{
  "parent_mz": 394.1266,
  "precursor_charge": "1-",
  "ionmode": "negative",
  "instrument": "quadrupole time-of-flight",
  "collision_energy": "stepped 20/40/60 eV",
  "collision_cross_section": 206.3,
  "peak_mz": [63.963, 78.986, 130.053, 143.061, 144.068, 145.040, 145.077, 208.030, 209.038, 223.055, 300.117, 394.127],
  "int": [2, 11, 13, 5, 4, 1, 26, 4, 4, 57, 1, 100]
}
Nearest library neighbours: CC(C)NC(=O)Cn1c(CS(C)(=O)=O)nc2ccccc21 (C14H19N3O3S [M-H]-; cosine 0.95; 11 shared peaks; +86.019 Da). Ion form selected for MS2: [M-H]-. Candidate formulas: C18H25N3O3S2 (+0.4 ppm), C23H19F2NO3 (+1.5 ppm), C12H19F2N7O6 (-6.6 ppm), C15H26ClF4NO2S (+7.6 ppm); 134 CHNOPSFCl formulas within 10 ppm. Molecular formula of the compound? C18H25N3O3S2. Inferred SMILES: CCSC1CCC(NC(=O)Cn2c(CS(C)(=O)=O)nc3ccccc32)C1.
